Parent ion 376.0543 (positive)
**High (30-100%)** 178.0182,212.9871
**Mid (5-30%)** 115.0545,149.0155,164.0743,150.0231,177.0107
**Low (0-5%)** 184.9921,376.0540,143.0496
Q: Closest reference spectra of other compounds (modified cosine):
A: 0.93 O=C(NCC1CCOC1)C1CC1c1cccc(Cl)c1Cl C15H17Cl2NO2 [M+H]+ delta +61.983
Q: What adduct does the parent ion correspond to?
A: [M+H]+
Q: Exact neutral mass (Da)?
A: 375.0463
Q: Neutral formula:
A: C16H19Cl2NO3S
Q: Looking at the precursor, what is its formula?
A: C16H20Cl2NO3S+
Q: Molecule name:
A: 2-(3,4-dichlorophenyl)-N-(1,1-dioxo-1lambda6-thian-4-yl)-N-methylcyclopropane-1-carboxamide
Q: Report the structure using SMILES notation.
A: CN(C(=O)C1CC1c1ccc(Cl)c(Cl)c1)C1CCS(=O)(=O)CC1
Q: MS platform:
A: Bruker timsTOF Pro 2
Q: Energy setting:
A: stepped 20/40/60 eV
Q: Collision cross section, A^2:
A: 192.4
